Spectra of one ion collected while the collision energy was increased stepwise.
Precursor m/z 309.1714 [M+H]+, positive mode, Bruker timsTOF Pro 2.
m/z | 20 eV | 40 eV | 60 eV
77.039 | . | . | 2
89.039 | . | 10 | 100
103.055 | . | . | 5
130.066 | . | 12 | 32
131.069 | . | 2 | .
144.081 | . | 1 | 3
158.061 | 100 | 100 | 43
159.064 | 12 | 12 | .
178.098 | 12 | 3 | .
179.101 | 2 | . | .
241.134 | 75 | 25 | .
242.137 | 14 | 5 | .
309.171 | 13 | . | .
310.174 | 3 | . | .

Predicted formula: C18H20N4O
Name: 1-methyl-2-{2-[(1H-pyrazol-1-yl)methyl]pyrrolidine-1-carbonyl}-1H-indole
Connectivity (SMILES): Cn1c(C(=O)N2CCCC2Cn2cccn2)cc2ccccc21
